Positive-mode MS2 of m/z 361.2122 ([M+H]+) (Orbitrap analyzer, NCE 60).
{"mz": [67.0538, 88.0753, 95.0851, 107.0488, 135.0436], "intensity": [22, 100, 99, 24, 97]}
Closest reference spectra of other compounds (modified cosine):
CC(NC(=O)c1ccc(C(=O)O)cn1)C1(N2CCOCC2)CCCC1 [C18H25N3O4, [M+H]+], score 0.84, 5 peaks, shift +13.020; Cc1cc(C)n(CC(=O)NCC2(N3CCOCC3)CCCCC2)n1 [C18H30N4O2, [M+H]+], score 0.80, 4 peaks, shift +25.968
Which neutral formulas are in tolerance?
C20H28N2O4 (0.0 ppm), C13H25F5N6 (-3.2 ppm), C15H28F4N2O3 (+3.7 ppm); 23 CHNOPSFCl formulas within 5 ppm
Formula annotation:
C20H28N2O4
Anyone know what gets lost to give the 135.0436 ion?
C12H22N2O2
Report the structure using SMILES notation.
O=C(NCC1(N2CCOCC2)CCCCC1)C1COc2ccccc2O1
Identified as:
N-{[1-(morpholin-4-yl)cyclohexyl]methyl}-2,3-dihydro-1,4-benzodioxine-2-carboxamide
